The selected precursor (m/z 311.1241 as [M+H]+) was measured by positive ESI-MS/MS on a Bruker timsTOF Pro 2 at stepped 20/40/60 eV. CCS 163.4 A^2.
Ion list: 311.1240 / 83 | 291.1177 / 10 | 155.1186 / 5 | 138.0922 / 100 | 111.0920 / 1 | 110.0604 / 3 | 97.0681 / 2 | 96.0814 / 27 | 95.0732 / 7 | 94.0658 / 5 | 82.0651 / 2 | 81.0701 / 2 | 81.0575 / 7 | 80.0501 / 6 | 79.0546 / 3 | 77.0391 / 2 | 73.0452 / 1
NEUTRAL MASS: 310.1163
PRECURSOR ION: C12H21F2N2O3S+
FRAGMENTS: 291.1177 C12H20FN2O3S+; 155.1186 C8H15N2O+; 96.0814 C6H10N+; 95.0732 C6H9N+; 81.0575 C5H7N+
NEUTRAL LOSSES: FH (hydrogen fluoride) to 291.1177
FORMULA: C12H20F2N2O3S
RDBE: 3
GROUPS: sulfonamide
SMILES: C(CS(=O)(=O)NC(C)Cc1c(C)noc1C)C(C)(F)F
